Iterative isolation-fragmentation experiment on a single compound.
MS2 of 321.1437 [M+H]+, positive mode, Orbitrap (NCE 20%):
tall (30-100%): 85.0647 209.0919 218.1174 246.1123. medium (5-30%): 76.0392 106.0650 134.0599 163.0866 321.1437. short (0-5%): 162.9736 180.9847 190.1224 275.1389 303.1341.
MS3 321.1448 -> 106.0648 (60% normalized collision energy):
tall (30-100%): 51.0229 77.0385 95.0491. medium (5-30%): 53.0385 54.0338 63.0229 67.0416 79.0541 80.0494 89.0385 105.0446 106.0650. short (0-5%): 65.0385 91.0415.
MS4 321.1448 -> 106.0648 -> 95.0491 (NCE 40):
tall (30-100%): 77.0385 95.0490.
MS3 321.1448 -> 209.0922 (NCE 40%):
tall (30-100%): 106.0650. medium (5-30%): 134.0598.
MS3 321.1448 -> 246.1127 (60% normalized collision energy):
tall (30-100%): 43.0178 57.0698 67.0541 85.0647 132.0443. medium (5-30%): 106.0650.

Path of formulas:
C16H21N2O5+ -(C9H13NO5)-> C7H8N+
C16H21N2O5+ -(C6H8O2)-> C10H13N2O3+
C16H21N2O5+ -(C2H5NO2)-> C14H16NO3+
What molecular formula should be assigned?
C16H20N2O5
Connectivity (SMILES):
O=C(O)CNC(=O)Cc1ccc(NC(=O)C2CCCCO2)cc1
